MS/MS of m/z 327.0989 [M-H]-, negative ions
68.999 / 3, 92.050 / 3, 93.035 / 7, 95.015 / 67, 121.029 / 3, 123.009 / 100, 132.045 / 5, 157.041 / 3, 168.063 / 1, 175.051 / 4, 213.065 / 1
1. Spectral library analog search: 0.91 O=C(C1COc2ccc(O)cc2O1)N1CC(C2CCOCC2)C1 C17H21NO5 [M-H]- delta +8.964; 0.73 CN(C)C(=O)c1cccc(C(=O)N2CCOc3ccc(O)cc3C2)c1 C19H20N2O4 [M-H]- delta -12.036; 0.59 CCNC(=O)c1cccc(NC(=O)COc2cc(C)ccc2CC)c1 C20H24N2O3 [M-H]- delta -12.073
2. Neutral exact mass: 328.1059
3. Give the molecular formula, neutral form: C17H16N2O5
4. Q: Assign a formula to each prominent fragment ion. 175.051 C9H7N2O2-; 157.041 C9H5N2O-; 132.045 C8H6NO-; 123.009 C6H3O3-; 95.015 C5H3O2-; 93.035 C6H5O-
5. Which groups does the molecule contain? amide; benzene ring
6. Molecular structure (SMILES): NC(=O)c1ccc(NC(=O)COc2ccc3c(c2)OCCO3)cc1
7. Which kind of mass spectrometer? Bruker timsTOF Pro 2
8. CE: 60 eV
9. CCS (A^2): 185.4
